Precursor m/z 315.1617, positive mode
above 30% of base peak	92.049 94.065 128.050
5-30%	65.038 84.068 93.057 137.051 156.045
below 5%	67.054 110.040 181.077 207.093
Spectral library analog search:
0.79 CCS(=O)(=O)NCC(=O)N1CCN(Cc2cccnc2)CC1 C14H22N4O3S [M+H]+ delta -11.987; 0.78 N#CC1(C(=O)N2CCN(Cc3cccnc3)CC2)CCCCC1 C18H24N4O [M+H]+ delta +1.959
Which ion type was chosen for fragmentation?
[M+H]+
Which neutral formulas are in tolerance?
C17H19FN4O (+0.4 ppm), C17H27FS2 (+1.9 ppm), C20H18N4 (+4.1 ppm); 16 CHNOPSFCl formulas within 5 ppm
Elemental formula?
C17H19FN4O
Give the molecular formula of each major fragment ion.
207.093 C11H12FN2O+; 181.077 C9H10FN2O+; 137.051 C7H6FN2+; 94.065 C6H8N+; 92.049 C6H6N+; 84.068 C4H8N2+; 67.054 C5H7+; 65.038 C5H5+
Annotated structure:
Cc1nc(C(=O)N2CCN(Cc3cccnc3)CC2)ccc1F
Instrument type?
Orbitrap ID-X
Energy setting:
NCE 60
